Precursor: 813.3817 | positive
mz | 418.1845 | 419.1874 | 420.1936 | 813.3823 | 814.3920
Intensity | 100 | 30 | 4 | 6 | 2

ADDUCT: [2M+Na]+
FORMULA: C21H25N5O3
FRAGMENTS: 418.1845 C21H25N5NaO3+
INSTRUMENT: Bruker timsTOF Pro 2
COLLISION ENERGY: 20/40/60 eV combined
CCS: 274.5
